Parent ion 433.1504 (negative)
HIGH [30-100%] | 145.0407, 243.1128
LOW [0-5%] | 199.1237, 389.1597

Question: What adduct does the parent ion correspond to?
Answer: [M-H]-
Question: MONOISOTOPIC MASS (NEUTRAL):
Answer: 434.1590
Question: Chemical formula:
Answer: C23H22N4O5
Question: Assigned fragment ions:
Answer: 389.1597 C22H21N4O3-, 243.1128 C14H15N2O2-, 199.1237 C13H15N2-, 145.0407 C8H5N2O-
Question: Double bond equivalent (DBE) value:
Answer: 15
Question: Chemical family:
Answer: Diazanaphthalenes / Benzodiazines
Question: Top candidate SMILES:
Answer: CC1(C)NC2N(C1=O)c1ccccc1C2(O)CC(C(=O)O)n1cnc2ccccc2c1=O
Question: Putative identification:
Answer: Tryptoquivaline Q
Question: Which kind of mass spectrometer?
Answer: Orbitrap ID-X
Question: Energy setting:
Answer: NCE 30%
